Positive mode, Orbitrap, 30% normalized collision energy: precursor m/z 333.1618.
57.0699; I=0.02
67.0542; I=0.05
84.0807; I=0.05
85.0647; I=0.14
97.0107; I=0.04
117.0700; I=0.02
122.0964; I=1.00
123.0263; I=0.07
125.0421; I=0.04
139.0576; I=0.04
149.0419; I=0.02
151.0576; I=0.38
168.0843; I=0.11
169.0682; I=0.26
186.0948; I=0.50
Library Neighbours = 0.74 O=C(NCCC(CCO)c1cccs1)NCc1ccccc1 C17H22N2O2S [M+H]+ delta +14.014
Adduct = [M+H]+
Formula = C18H24N2O2S
Fragments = 186.0948 C9H16NOS+; 169.0682 C9H13OS+; 151.0576 C9H11S+; 122.0964 C8H12N+; 85.0647 C5H9O+
Rdbe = 8
Smiles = Cc1ccc(NC(=O)NCCC(CCO)c2cccs2)cc1C
